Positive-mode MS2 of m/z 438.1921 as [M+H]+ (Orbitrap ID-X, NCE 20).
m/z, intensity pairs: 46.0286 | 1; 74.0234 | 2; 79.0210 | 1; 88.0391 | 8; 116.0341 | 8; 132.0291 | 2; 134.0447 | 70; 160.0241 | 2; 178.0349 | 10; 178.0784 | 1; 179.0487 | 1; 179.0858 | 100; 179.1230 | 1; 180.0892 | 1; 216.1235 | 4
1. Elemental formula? C25H27NO6
2. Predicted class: Carboxylic acids and derivatives / Amino acids, peptides, and analogues
3. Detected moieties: carboxylic acid; ester; carbamate; benzene ring
4. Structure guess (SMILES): C(OC(=O)NC(CC(=O)OC1CCCCC1)C(=O)O)C1c2ccccc2-c2ccccc21
5. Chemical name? Fmoc-Asp(OcHex)-OH
